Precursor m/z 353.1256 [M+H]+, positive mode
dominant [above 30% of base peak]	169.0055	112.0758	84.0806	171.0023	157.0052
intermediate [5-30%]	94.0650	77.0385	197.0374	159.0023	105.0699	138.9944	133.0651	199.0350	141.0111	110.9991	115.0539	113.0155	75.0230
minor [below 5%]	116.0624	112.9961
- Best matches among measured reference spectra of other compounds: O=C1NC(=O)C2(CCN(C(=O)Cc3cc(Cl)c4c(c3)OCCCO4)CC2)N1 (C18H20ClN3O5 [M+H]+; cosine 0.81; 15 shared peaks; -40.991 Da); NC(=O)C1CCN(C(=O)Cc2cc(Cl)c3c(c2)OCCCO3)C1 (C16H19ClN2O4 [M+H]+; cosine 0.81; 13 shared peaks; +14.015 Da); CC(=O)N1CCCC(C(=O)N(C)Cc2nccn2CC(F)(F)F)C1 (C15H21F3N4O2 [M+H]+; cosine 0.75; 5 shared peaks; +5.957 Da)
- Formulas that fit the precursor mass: C11H22ClN6O3P (+1.1 ppm), C17H21ClN2O4 (-1.9 ppm), C9H22ClFN4O7 (+6.3 ppm), C19H17FN4S (+7.2 ppm), C13H24F4O2S2 (+8.3 ppm); 89 CHNOPSFCl formulas within 10 ppm
- Formula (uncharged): C17H21ClN2O4
- Identify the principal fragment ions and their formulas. 169.0055 C8H6ClO2+, 112.0758 C6H10NO+, 84.0806 C5H10N+
- Which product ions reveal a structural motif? 84.0806 = tetrahydropyridinium (piperidine type); 77.0385 = phenyl
- What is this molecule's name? 1-[2-(9-chloro-3,4-dihydro-2H-1,5-benzodioxepin-7-yl)acetyl]piperidine-4-carboxamide
- Structure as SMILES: NC(=O)C1CCN(C(=O)Cc2cc(Cl)c3c(c2)OCCCO3)CC1
- Instrument: Bruker timsTOF Pro 2
- Collision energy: 60 eV
- CCS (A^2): 185.4
